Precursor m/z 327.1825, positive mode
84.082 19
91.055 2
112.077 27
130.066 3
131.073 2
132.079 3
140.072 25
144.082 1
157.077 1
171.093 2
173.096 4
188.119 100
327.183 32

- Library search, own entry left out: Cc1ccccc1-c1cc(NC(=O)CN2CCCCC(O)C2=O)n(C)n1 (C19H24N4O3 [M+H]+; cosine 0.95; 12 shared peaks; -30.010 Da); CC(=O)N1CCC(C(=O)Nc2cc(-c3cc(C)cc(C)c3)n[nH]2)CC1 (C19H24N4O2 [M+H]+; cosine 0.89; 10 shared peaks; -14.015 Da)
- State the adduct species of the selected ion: [M+H]+
- Possible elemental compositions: C17H27ClN2O2 (-2.7 ppm), C18H22N4O2 (+2.9 ppm), C15H32ClO3P (-7.8 ppm); 32 CHNOPSFCl formulas within 10 ppm
- Which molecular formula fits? C18H22N4O2
- Annotate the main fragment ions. 188.119 C11H14N3+; 140.072 C7H10NO2+; 112.077 C6H10NO+
- Give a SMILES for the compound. Cc1ccccc1-c1cc(NC(=O)CN2CCCCC2=O)n(C)n1
- Which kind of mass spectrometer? Bruker timsTOF Pro 2
- Collision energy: 20/40/60 eV combined
- CCS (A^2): 183.9
